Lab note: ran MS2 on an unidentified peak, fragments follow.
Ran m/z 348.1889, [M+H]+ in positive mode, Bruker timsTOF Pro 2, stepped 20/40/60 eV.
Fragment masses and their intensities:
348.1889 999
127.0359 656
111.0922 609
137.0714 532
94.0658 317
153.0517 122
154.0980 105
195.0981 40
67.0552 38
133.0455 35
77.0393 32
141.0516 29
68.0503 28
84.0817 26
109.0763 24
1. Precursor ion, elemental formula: C19H24F2N3O+
2. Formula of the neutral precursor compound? C19H23F2N3O
3. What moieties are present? nitrile, urea, benzene ring, piperidine, aryl fluoride
4. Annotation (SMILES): N#CC1CCN(C(=O)NCC2(c3c(F)cccc3F)CCCC2)CC1
